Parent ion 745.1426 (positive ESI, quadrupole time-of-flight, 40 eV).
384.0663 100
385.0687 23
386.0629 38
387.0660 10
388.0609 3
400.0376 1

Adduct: [2M+Na]+
Formula: C16H16ClN5OS
